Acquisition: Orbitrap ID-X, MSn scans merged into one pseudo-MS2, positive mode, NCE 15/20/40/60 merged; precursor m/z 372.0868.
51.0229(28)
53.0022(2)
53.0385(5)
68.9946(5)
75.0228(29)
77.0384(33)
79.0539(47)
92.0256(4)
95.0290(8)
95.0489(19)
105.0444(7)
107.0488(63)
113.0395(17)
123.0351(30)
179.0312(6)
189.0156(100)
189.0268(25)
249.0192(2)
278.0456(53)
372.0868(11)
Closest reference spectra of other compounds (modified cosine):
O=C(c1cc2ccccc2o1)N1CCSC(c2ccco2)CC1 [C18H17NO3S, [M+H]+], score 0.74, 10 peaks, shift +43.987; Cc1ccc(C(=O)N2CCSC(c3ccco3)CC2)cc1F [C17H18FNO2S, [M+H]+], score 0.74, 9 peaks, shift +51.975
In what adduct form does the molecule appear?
[M+H]+
What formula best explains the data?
C17H16F3NO3S
MS2 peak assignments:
278.0456 C11H11F3NO2S+, 189.0156 C8H4F3O2+, 107.0488 C7H7O+, 95.0489 C6H7O+, 79.0539 C6H7+, 77.0384 C6H5+, 75.0228 C6H3+, 51.0229 C4H3+
Q: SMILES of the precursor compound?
O=C(c1cccc(OC(F)(F)F)c1)N1CCSC(c2ccco2)CC1
